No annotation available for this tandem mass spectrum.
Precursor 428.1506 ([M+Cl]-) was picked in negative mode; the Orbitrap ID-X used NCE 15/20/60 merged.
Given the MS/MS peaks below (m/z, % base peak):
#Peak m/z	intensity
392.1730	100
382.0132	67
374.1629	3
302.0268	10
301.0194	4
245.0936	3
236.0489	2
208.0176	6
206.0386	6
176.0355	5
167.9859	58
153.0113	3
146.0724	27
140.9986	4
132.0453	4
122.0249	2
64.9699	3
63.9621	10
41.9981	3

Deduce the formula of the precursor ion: C21H23ClN5O3-. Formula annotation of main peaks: 392.1730 C21H22N5O3-, 146.0724 C8H8N3-, 140.9986 C9HO2-, 132.0453 C8H6NO-, 41.9981 CNO-. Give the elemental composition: C21H23N5O3. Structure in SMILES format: Cc1c(NC(=O)c2cnc3c(c2)c(C)nn3C)cccc1C(=O)N1CCOCC1.
